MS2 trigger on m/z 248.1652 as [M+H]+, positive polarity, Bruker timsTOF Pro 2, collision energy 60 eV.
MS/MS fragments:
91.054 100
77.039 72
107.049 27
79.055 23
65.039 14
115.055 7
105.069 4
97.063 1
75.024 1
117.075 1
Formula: C15H21NO2
Smiles: CCOc1ccccc1CNC(=O)C1CC1(C)C
Name: N-[(2-ethoxyphenyl)methyl]-2,2-dimethylcyclopropane-1-carboxamide
